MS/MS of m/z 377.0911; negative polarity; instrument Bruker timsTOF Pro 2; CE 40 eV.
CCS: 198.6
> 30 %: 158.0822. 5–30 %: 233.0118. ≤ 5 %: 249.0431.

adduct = [M-H]-
neutral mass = 378.0982
formula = C18H19ClN2O5
fragments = 233.0118 C11H6ClN2O2-, 158.0822 C7H12NO3-
groups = carboxylic acid; amide; benzene ring; aryl chloride
smiles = O=C(O)CN(C(=O)Cc1coc(-c2ccc(Cl)cc2)n1)C1CCOCC1
